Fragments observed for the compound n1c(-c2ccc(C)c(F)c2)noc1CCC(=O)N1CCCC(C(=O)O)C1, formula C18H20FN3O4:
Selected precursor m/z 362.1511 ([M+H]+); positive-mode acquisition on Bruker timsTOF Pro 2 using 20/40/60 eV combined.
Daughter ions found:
84.0814	14 [C5H10N+]
112.0762	13 [C6H10NO+]
128.0714	11 [C6H10NO2+]
130.0867	7 [C6H12NO2+]
166.0871	7
184.0975	17
205.0782	16 [C11H10FN2O+]
212.0927	100
233.0727	17 [C12H10FN2O2+]
362.1518	43 [C18H21FN3O4+]
CCS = 186.1
